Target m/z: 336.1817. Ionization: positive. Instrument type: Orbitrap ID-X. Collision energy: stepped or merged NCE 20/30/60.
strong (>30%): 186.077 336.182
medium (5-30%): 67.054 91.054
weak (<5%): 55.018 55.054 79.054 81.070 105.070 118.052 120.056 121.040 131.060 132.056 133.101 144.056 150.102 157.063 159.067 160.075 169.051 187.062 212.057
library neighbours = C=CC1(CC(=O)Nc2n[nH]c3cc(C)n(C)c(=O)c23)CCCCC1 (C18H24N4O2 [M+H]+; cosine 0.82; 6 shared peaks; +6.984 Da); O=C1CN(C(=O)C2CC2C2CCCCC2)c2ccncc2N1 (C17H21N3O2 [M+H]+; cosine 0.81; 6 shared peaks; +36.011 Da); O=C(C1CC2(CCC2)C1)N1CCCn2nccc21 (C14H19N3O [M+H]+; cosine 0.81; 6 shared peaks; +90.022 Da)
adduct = [M+H]+
candidate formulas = C15H26FNO6 (0.0 ppm), C19H21N5O (-0.6 ppm), C8H24ClF2N9O (-4.8 ppm); 13 CHNOPSFCl formulas within 5 ppm
formula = C19H21N5O
smiles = c1cnc(-n2cccn2)c(-c2noc(C3CC3C3CCCCC3)n2)c1
